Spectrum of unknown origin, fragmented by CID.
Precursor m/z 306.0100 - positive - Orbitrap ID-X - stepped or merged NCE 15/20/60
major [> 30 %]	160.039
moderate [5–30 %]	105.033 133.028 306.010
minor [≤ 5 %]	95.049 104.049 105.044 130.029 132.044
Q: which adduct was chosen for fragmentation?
[M+H]+
What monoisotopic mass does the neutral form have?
305.0026
Determine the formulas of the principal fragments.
160.039 C9H6NO2+; 133.028 C8H5O2+; 130.029 C8H4NO+; 105.033 C7H5O+
Calculated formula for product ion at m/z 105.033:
C7H5O+
Precursor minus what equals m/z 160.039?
C4H3ClN2S
Signature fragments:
105.033 = benzoyl
Which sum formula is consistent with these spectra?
C13H8ClN3O2S
Structural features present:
imide; thioether; benzene ring; aryl chloride
Assigned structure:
O=C1c2ccccc2C(=O)N1CSc1ccc(Cl)nn1
